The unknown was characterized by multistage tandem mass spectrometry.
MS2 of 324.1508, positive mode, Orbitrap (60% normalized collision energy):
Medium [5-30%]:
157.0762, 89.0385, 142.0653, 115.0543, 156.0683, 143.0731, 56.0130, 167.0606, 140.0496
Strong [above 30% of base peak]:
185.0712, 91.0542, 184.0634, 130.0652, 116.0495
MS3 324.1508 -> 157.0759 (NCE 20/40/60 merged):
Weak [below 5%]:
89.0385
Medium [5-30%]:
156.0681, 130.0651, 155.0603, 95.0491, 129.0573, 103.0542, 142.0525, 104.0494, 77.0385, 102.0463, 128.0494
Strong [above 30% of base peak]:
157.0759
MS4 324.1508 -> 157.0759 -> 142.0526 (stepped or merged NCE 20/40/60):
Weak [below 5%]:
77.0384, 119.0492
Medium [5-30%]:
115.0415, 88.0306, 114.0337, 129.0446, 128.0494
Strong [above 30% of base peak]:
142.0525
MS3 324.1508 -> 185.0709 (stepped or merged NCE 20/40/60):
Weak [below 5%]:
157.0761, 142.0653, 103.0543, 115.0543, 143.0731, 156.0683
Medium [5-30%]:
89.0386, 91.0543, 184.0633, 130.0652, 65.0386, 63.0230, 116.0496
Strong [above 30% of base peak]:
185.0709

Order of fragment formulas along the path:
C19H19FN3O+ -(C9H10FNO)-> C10H9N2+ -(CH3)-> C9H6N2+
C19H19FN3O+ -(C8H10FN)-> C11H9N2O+
Question: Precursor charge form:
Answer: [M+H]+
Question: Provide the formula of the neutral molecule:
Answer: C19H18FN3O
Question: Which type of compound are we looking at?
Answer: Ethers
Question: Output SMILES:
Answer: Fc1ccccc1CCNCc1cccc(Oc2ncccn2)c1
